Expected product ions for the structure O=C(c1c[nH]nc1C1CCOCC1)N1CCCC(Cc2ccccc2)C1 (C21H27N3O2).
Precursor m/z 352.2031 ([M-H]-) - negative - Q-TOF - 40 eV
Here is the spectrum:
322.193,1.00
352.204,0.97
334.194,0.24
216.114,0.15
147.056,0.05
133.040,0.04
230.130,0.04
121.077,0.03
159.056,0.03
266.131,0.02
